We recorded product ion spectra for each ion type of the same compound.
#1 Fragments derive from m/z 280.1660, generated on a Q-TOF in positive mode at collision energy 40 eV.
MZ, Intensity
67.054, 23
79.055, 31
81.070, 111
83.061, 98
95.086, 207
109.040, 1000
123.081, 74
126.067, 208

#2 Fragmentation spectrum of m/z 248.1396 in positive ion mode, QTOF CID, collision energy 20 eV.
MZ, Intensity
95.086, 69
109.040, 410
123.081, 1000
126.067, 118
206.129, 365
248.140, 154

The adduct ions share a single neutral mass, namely 279.1587 from 280.1660 as [M+H]+, 279.1585 from 248.1396 as [M+H-CH3OH]+.
Based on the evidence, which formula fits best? C14H21N3O3
Determine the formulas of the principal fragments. from the [M+H]+ precursor, 126.067 C5H8N3O+; 109.040 C5H5N2O+; 95.086 C7H11+; 83.061 C4H7N2+; 81.070 C6H9+
Which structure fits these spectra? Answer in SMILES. COC(=O)CC1(NC(=O)c2cnn(C)c2)CCCCC1
Compound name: methyl 2-[1-(1-methyl-1H-pyrazole-4-amido)cyclohexyl]acetate
